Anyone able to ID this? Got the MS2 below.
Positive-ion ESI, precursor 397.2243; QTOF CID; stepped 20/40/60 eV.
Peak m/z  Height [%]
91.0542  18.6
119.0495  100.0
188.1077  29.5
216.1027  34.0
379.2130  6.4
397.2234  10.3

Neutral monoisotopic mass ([M+H]+): 397.2243 - 1.0073 = 396.2170 Da
Q: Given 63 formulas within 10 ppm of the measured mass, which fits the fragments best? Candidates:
C15H28N10OS +0.5 ppm, 100%
C19H29FN4O4 -0.7 ppm, 100%
C22H28N4O3 +2.2 ppm, 100%
Coverage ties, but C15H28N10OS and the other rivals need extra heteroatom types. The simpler C22H28N4O3 is right (+2.2 ppm; RDBE 11).
Peak-by-peak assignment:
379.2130 C22H27N4O2+, loss of water (H2O)
216.1027 C13H14NO2+, loss of C9H15N3O
188.1077 C12H14NO+, loss of C10H15N3O2
119.0495 C8H7O+, loss of C14H22N4O2
91.0542 C7H7+, loss of C15H22N4O3
Final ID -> Cc1cccc(C(=O)N2CCCC2C(=O)NC2CC(Cn3cccn3)CC2O)c1 | C22H28N4O3
